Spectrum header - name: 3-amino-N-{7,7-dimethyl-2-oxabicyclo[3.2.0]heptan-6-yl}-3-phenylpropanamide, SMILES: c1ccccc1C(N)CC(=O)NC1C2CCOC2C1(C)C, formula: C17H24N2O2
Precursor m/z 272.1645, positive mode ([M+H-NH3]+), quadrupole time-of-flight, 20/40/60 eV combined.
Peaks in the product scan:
77.0383: 0.06
91.0551: 0.05
93.0690: 0.03
95.0855: 0.06
103.0540: 0.04
105.0697: 0.21
107.0718: 0.03
122.0948: 0.04
123.0821: 0.04
140.1068: 1.00
272.1650: 0.10
Collision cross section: 159.2
